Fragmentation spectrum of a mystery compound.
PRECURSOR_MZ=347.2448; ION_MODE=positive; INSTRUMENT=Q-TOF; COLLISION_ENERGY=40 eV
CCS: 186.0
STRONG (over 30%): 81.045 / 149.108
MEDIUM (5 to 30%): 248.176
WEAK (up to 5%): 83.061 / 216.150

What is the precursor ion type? [M+H]+. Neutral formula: C19H30N4O2. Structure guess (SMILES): COC1CC(C(=O)N2CCCC2)N(Cc2ccn(C3CCCC3)n2)C1.
